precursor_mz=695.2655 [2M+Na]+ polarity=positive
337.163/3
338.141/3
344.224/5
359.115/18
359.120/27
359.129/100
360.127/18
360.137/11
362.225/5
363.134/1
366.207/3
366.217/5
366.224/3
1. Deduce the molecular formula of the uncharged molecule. C19H17FN4O
2. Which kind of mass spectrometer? Bruker timsTOF Pro 2
3. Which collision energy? 40 eV
4. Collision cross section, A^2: 266.4
